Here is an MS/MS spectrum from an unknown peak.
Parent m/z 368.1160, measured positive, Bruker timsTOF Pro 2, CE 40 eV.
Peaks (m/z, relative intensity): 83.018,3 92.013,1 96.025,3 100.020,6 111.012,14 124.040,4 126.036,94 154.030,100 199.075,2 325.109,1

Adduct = [M+H]+
Neutral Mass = 367.1081
Precursor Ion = C18H15FN5O3+
Formula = C18H14FN5O3
Rdbe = 14
Smiles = COc1cnc(F)c(-c2nc(-c3cccc(-n4c(C)c[nH]c4=O)c3)no2)c1
